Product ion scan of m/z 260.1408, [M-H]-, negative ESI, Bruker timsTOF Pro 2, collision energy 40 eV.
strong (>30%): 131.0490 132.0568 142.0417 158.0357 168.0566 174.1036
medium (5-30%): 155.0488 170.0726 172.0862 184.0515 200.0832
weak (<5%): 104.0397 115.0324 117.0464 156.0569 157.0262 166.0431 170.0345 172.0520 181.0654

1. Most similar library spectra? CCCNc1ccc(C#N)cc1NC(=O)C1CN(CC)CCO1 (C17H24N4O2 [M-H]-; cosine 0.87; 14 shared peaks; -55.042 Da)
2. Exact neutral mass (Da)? 261.1477
3. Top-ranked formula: C14H19N3O2
4. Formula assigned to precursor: C14H18N3O2-
5. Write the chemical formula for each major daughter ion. 200.0832 C11H10N3O-; 184.0515 C10H6N3O-; 174.1036 C10H12N3-; 170.0726 C10H8N3-; 168.0566 C10H6N3-; 158.0357 C8H4N3O-; 142.0417 C8H4N3-; 132.0568 C7H6N3-
6. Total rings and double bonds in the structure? 7
7. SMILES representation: N(C(=O)C(C)OC)c1cc(C#N)ccc1NCCC
